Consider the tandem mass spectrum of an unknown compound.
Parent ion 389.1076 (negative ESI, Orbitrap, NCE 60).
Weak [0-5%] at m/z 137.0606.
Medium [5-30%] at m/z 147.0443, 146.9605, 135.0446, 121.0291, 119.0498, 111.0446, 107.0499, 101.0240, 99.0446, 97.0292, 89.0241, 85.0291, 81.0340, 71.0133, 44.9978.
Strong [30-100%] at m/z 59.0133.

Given [M-H]-, one obtains M = 389.1076 + 1.0073 = 390.1149 Da.
Note: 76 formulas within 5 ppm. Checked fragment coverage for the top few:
C17H23FO7S +0.1 ppm, 100%
C17H21ClF2N2O4 -2.3 ppm, 100%
C16H22O11 -3.4 ppm, 97%
Tie-break: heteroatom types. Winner C16H22O11 (-3.4 ppm, RDBE 6); runner-up C17H23FO7S needs more element kinds.
With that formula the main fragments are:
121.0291 C7H5O2-, loss of C9H16O9
119.0498 C8H7O-, loss of C8H14O10
89.0241 C3H5O3-, loss of C13H16O8
85.0291 C4H5O2-, loss of C12H16O9
81.0340 C5H5O-, loss of C11H16O10
71.0133 C3H3O2-, loss of C13H18O9
59.0133 C2H3O2-, loss of C14H18O9; acetate or sugar cross-ring ion
Possible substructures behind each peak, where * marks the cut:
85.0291 *C(=CC(*)O)CO
71.0133 *C=C(*)C(=O)O
The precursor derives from Deacetylasperulosidic acid (C16H22O11), SMILES O=C(O)C1=COC(OC2OC(CO)C(O)C(O)C2O)C2C(CO)=CC(O)C12.
Natural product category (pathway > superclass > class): Terpenoids > Monoterpenoids
Organism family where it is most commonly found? Rubiaceae
